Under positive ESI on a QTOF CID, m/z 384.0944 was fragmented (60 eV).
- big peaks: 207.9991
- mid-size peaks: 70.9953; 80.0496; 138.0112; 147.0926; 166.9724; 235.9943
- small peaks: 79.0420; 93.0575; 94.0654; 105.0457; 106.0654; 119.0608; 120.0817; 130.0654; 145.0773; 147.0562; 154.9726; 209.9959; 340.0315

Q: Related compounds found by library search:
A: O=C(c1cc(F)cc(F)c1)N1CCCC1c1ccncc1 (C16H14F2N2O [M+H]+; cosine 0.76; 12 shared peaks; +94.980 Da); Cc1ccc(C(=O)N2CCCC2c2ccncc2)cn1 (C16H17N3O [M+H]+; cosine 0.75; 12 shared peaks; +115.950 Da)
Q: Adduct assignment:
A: [M+H]+
Q: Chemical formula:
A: C20H18ClN3OS
Q: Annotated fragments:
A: 235.9943 C11H7ClNOS+, 207.9991 C10H7ClNS+, 119.0608 C7H7N2+, 93.0575 C6H7N+, 80.0496 C5H6N+
Q: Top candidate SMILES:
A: Cc1nc(-c2cccc(Cl)c2)sc1C(=O)N1CCCC1c1ccncc1
